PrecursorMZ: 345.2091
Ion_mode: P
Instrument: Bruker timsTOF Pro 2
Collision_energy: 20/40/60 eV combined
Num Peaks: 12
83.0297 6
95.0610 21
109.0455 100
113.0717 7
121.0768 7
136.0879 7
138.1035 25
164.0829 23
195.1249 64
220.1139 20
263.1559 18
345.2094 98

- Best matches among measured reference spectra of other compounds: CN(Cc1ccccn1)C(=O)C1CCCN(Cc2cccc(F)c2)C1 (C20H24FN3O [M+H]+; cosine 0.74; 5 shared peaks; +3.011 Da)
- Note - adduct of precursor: [M+H]+
- Empirical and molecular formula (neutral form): C19H25FN4O
- Can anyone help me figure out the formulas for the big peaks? 263.1559 C15H20FN2O+; 220.1139 C13H15FNO+; 195.1249 C9H15N4O+; 164.0829 C8H10N3O+; 109.0455 C7H6F+
- SMILES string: C1C(=O)N(C)C(c2ccnn2C)C1NC(C)CCc1ccccc1F
